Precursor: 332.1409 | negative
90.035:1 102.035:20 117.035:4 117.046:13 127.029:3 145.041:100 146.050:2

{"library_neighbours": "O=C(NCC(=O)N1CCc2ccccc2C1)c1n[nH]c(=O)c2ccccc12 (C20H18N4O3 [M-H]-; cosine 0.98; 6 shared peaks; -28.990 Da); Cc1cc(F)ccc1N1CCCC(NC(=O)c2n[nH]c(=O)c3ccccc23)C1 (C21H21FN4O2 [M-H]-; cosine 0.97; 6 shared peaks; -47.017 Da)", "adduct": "[M-H]-", "neutral_mass": "333.1477", "candidate_formulas": "C20H19N3O2 (+1.3 ppm), C17H20FN3O3 (-2.1 ppm), C13H24N3O5P (+8.5 ppm), C11H26F2N3O2PS (+9.1 ppm); 48 CHNOPSFCl formulas within 10 ppm", "formula": "C20H19N3O2", "precursor_ion": "C20H18N3O2-", "smiles": "CC1(C)CC(NC(=O)c2n[nH]c(=O)c3ccccc23)c2ccccc21", "instrument": "Bruker timsTOF Pro 2", "collision_energy": "60 eV", "ccs": "190.6"}
